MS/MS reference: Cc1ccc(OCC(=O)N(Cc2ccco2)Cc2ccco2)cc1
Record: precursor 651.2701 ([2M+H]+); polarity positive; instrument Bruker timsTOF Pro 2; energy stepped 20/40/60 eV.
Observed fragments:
small (below 5%)	149.060
medium (5-30%)	81.034,190.087,258.114
large (above 30% of base peak)	326.140
CCS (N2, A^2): 250.9
